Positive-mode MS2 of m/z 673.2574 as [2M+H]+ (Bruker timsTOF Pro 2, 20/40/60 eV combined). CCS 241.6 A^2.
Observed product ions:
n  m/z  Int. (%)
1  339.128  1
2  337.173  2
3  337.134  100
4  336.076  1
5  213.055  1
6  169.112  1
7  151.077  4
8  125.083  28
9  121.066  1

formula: C15H20N4O3S
smiles: COc1cc(C(C)Nc2nnc(C)c(C)n2)ccc1S(C)(=O)=O
